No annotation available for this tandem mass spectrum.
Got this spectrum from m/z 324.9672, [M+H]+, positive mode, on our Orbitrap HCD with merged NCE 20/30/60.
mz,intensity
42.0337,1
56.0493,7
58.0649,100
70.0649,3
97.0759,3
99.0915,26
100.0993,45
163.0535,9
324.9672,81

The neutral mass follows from [M+H]+ as 324.9672 - 1.0073 = 323.9599 Da.
The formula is C9H13BrN2O2S2 (-0.8 ppm, RDBE 4).
The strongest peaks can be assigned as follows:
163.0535 C5H11N2O2S+, loss of C4H3BrS
100.0993 C5H12N2+, loss of C4H2BrO2S2
99.0915 C5H11N2+, loss of C4H3BrO2S2
58.0649 C3H8N+, loss of C6H6BrNO2S2
56.0493 C3H6N+, loss of C6H8BrNO2S2
Annotated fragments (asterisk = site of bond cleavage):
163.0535 *S(=O)(=O)N1CCN(C)CC1
100.0993 *N1CCN(C)CC1
99.0915 *N1CCN(C)CC1
Our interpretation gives 1-[(5-bromo-2-thienyl)sulfonyl]-4-methylpiperazine (C9H13BrN2O2S2): c1(S(=O)(=O)N2CCN(C)CC2)ccc(Br)s1
